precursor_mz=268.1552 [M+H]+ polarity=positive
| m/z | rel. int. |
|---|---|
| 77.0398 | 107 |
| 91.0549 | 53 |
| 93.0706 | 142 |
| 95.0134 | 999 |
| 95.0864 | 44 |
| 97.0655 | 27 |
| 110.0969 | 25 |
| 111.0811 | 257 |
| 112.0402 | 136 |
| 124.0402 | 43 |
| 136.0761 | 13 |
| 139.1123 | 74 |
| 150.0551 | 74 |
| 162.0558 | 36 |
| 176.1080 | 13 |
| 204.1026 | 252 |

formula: C14H21NO4
fragments: 204.1026 C12H14NO2+, 111.0811 C7H11O+, 95.0134 C5H3O2+
smiles: CCOC1CC(O)(CNC(=O)c2ccco2)C1(C)C
instrument: Bruker timsTOF Pro 2
collision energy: stepped 20/40/60 eV
ccs: 159.8
